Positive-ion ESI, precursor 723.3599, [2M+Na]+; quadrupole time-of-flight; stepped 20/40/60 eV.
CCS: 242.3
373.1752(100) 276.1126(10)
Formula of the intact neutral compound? C19H22N6O. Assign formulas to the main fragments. 373.1752 C19H22N6NaO+. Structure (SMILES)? Cn1cnnc1CC1(O)CCCN(c2ccnc(-c3ccccc3)n2)C1. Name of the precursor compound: 3-[(4-methyl-4H-1,2,4-triazol-3-yl)methyl]-1-(2-phenylpyrimidin-4-yl)piperidin-3-ol.
